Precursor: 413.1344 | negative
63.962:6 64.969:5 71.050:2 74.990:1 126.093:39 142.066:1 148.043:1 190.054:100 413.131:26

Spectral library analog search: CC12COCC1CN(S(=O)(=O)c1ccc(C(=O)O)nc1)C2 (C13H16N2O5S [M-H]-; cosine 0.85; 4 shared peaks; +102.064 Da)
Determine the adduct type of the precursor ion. [M-H]-
Assigned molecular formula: C22H23FN2O3S
Give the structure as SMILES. O=C(CCc1c(-c2ccc(F)cc2)[nH]c2ccccc12)NC1CCS(=O)(=O)CC1
What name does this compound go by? N-(1,1-dioxo-1lambda6-thian-4-yl)-3-[2-(4-fluorophenyl)-1H-indol-3-yl]propanamide
Which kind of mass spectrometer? Bruker timsTOF Pro 2
Collision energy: 40 eV
CCS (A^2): 200.3
